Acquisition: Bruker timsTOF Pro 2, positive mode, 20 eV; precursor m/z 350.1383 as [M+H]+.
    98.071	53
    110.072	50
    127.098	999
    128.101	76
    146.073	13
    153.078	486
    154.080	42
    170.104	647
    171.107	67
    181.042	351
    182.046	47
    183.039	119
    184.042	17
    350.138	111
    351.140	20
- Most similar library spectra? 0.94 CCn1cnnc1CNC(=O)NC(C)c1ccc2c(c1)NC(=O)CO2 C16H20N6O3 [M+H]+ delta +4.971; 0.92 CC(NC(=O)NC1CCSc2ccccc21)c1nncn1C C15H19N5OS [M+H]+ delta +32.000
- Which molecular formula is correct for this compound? C16H20ClN5O2
- Exercise: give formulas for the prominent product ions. 181.042 C10H10ClO+; 170.104 C6H12N5O+; 153.078 C6H9N4O+; 127.098 C5H11N4+; 98.071 C4H8N3+
- Which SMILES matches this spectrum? CCn1cnnc1CNC(=O)NC1CCCOc2cc(Cl)ccc21
